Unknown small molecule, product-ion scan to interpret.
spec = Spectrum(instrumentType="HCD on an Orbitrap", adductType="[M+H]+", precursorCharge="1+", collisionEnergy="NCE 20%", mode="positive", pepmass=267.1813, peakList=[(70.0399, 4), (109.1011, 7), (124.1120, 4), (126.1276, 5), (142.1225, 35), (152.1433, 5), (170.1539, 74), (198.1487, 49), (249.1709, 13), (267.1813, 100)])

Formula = C13H22N4O2
Smiles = CCCC1(CO)CCCN1C(=O)C(C)n1cncn1
